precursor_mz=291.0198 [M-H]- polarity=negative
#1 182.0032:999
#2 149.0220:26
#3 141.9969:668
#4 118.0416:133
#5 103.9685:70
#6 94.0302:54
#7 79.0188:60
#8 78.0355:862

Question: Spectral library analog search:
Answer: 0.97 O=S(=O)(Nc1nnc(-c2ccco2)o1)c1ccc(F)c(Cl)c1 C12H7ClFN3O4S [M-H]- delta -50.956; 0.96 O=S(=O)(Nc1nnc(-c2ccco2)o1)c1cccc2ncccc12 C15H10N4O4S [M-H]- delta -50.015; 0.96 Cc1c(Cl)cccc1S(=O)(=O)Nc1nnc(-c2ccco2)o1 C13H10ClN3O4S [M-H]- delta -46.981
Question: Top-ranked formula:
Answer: C11H8N4O4S
Question: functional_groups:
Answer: sulfonamide; pyridine; furan
Question: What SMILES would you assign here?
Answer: O=S(=O)(Nc1nnc(-c2ccco2)o1)c1cccnc1
Question: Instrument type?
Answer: Bruker timsTOF Pro 2
Question: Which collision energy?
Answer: 40 eV
Question: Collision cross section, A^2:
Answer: 162.3
